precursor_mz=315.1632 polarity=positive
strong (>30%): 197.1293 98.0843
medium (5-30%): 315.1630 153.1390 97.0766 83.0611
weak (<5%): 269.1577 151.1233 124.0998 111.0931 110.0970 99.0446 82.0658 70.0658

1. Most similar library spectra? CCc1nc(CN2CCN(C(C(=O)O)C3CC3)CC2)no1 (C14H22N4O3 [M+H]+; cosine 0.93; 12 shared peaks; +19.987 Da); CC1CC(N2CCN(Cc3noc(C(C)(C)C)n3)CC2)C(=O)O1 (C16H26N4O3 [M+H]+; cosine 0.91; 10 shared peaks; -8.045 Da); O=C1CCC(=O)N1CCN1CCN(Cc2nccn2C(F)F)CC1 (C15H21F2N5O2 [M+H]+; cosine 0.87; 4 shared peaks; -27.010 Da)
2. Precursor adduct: [M+H]+
3. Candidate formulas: C14H20F2N4O2 (+1.6 ppm), C9H21ClF2N8 (+4.3 ppm), C13H24F2O6 (+5.8 ppm); 33 CHNOPSFCl formulas within 10 ppm
4. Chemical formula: C14H20F2N4O2
5. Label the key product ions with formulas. 197.1293 C10H17N2O2+; 153.1390 C9H17N2+; 110.0970 C7H12N+; 98.0843 C5H10N2+; 97.0766 C5H9N2+; 83.0611 C4H7N2+; 70.0658 C4H8N+
6. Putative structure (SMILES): OC(=O)C(C1CC1)N1CCN(Cc2nccn2C(F)F)CC1
7. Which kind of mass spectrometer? Bruker timsTOF Pro 2
8. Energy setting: 20/40/60 eV combined
9. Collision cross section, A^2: 168.3
